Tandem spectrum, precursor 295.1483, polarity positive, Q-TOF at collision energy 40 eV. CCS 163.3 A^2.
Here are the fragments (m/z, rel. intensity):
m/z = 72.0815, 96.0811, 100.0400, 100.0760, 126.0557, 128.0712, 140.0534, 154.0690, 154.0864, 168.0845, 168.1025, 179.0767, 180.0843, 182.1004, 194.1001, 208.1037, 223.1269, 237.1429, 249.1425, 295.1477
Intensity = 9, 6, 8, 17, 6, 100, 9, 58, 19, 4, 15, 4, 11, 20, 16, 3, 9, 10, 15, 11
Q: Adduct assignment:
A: [M+H]+
Q: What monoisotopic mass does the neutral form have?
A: 294.1402
Q: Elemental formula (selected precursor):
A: C15H23N2O2S+
Q: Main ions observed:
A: 249.1425 C14H21N2S+; 194.1001 C11H16NS+; 182.1004 C10H16NS+; 168.1025 C9H14NO2+; 154.0864 C8H12NO2+; 154.0690 C8H12NS+; 128.0712 C6H10NO2+; 100.0760 C5H10NO+
Q: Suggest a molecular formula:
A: C15H22N2O2S
Q: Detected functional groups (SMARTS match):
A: lactone; tertiary amine; piperidine; thiazole
Q: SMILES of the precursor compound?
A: CC(C)c1csc(C2CCCN(C3CCOC3=O)C2)n1
